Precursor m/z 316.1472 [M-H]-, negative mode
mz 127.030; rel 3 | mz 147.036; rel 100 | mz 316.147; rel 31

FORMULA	C17H20FN3O2
FRAGMENTS	147.036 C8H4FN2-
SMILES	CC1(C)CC(NC(=O)c2cc3nccnc3cc2F)C(C)(C)O1
INSTRUMENT	Bruker timsTOF Pro 2
COLLISION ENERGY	20 eV
CCS	178.5
